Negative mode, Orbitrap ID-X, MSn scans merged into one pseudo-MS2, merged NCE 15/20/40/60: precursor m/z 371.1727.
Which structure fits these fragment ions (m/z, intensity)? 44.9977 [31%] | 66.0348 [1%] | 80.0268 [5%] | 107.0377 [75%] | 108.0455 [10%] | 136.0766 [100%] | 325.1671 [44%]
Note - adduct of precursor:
[M+HCOO]-
From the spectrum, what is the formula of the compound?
C18H22N4O2
Which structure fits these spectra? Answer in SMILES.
n1ccccc1N1CCC(NC(=O)Nc2cccc(OCC)c2)C1
